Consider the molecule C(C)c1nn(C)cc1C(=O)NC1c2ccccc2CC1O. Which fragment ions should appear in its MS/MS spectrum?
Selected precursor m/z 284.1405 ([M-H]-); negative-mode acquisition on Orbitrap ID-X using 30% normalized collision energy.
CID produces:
41.998/18
109.077/13
118.066/38
146.061/7
152.082/86
156.045/14
256.145/66
266.129/100
